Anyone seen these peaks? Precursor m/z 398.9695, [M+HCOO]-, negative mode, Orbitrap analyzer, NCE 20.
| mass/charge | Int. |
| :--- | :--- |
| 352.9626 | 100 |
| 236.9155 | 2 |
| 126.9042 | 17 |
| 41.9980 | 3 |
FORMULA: C9H11IN2O5
CLASS: Nucleosides, nucleotides, and analogues > Pyrimidine nucleosides > Pyrimidine 2-deoxyribonucleosides
GROUPS: alcohol, pyrimidine
SMILES: O=c1[nH]c(=O)c(I)cn1C1CC(O)C(CO)O1
NAME: idoxuridine
